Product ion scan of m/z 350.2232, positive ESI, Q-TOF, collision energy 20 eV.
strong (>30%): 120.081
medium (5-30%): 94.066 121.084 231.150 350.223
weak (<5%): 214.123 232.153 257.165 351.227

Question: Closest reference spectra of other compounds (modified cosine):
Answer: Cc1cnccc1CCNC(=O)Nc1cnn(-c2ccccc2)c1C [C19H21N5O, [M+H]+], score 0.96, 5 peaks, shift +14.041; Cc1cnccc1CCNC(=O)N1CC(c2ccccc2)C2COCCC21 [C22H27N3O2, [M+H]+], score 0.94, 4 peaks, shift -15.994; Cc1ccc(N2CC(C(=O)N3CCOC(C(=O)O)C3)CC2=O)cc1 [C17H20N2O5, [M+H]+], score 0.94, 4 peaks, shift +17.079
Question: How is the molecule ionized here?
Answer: [M+H]+
Question: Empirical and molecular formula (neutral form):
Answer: C22H27N3O
Question: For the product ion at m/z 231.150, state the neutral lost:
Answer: C8H9N
Question: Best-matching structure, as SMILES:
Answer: CC(Cc1ccncc1)NC(=O)N1CC(c2ccccc2)C2(CCC2)C1
